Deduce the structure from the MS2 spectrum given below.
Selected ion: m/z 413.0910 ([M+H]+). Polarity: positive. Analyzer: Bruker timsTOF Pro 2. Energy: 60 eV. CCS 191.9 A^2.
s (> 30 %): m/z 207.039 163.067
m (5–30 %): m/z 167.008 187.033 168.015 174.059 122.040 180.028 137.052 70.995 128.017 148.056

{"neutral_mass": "412.0828", "precursor_ion": "C20H18FN4OS2+", "formula": "C20H17FN4OS2", "rdbe": "14", "name": "N-(4-{[(3-cyano-4,6-dimethylpyridin-2-yl)sulfanyl]methyl}-1,3-thiazol-2-yl)-N-(2-fluorophenyl)acetamide", "smiles": "CC(=O)N(c1nc(CSc2nc(C)cc(C)c2C#N)cs1)c1ccccc1F"}
